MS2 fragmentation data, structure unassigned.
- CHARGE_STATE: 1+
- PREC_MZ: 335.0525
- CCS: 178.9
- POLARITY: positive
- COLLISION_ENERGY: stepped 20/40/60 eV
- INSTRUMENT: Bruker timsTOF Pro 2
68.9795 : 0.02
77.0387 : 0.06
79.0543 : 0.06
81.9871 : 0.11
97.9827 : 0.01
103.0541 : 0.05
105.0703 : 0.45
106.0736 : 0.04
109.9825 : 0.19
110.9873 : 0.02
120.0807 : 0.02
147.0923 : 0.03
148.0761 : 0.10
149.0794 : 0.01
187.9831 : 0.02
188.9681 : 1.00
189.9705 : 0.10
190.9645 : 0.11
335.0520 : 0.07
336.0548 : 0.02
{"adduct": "[M+H]+", "formula": "C15H14N2O3S2", "smiles": "Cc1cccc(Cc2noc(-c3csc(S(C)(=O)=O)c3)n2)c1", "name": "5-(5-methanesulfonylthiophen-3-yl)-3-[(3-methylphenyl)methyl]-1,2,4-oxadiazole"}
